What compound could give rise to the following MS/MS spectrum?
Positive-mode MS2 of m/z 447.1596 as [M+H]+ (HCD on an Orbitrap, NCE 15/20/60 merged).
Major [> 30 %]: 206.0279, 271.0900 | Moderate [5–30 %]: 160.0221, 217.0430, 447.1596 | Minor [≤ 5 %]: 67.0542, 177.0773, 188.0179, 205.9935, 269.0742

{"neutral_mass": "446.1525", "precursor_ion": "C23H23N6O2S+", "formula": "C23H22N6O2S", "rdbe": "16", "smiles": "Cn1cc(-c2cnc(OC3CCN(C(=O)c4nc(-c5ccccc5)cs4)CC3)nc2)cn1"}
